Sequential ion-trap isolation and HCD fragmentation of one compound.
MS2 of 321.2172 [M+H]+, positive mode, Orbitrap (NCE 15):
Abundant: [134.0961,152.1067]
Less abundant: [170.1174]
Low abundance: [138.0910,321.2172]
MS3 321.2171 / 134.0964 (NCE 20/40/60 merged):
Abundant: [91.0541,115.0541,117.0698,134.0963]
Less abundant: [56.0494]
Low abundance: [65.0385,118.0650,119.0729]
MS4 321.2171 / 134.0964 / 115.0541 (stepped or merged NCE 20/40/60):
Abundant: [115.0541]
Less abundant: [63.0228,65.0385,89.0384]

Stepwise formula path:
C18H29N2O3+, minus C9H17NO3 gives C9H12N+, minus H5N gives C9H7+
What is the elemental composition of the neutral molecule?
C18H28N2O3
Assigned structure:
COC(C1CCCN1)C(C)C(=O)NC(C)C(O)c1ccccc1
What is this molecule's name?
Dap-NE
